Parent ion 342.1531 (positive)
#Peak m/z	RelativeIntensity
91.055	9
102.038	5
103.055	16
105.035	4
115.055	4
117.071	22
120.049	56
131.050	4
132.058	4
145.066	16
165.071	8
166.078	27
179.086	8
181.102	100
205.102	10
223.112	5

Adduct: [M+H]+. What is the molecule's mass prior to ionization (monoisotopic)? 341.1449. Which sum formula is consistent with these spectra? C20H23NO2S. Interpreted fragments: 181.102 C14H13+, 120.049 C4H10NOS+, 117.071 C9H9+. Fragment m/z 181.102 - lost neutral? C6H11NO2S. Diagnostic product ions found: 91.055 = benzyl/tropylium. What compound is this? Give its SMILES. O=C(CC(Cc1ccccc1)c1ccccc1)N1CCS(=O)CC1. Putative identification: 4-(3,4-diphenylbutanoyl)-1lambda4-thiomorpholin-1-one. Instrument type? Bruker timsTOF Pro 2. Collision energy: 40 eV. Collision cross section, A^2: 178.3.
